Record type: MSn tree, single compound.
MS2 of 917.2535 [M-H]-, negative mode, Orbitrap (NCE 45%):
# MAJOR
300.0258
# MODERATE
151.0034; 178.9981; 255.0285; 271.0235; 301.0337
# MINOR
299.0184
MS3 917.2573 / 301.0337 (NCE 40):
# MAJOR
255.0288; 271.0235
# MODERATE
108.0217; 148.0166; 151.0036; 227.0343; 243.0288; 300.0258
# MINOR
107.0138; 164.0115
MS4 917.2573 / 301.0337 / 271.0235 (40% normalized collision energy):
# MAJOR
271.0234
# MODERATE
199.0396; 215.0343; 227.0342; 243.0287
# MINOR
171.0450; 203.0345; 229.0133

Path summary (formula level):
C39H49O25-, minus C24H40O18 gives C15H9O7-, minus CH2O gives C14H7O6-
Neutral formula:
C39H50O25
Which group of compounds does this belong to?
Flavonoids / Flavonoid glycosides
Tentative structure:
C1(OC2C(O)C(C)OC(OC3C(Oc4c(-c5ccc(O)c(O)c5)oc5cc(O)cc(O)c5c4=O)OC(COC4OC(C)C(O)C(O)C4O)C(O)C3O)C2O)OC(CO)C(O)C(O)C1O
Detected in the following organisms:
Monteverdia aquifolia
